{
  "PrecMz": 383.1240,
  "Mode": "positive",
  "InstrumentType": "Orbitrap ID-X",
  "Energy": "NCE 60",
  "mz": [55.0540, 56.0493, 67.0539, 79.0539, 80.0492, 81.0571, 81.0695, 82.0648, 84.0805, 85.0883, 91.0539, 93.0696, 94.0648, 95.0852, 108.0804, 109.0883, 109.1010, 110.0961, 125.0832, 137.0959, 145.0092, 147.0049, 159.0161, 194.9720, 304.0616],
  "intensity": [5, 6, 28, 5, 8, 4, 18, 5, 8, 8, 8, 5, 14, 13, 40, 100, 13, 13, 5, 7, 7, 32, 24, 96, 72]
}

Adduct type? [M+NH4]+. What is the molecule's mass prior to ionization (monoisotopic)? 365.0909. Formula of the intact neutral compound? C15H18F3NO4S.
